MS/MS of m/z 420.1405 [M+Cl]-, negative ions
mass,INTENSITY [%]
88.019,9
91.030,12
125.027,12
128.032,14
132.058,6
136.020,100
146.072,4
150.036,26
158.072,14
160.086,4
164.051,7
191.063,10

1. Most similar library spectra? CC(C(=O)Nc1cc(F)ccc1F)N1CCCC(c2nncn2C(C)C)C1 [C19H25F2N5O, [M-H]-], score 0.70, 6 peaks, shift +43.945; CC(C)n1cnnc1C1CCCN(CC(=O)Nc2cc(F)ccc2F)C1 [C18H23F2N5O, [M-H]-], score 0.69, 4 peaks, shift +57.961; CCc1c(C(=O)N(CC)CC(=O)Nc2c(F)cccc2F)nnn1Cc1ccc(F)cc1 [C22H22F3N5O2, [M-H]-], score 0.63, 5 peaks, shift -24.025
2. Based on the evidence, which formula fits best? C20H21F2N5O
3. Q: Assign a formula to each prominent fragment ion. 191.063 C10H8FN2O-, 158.072 C9H8N3-, 150.036 C8H5FNO-, 146.072 C8H8N3-, 136.020 C7H3FNO-, 128.032 C6H4F2N-, 88.019 C6H2N-
4. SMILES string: CC(C(=O)Nc1cc(F)ccc1F)N1CCC(c2nnc3ccccn23)CC1
5. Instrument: Bruker timsTOF Pro 2
6. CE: 60 eV
7. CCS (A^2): 197.8
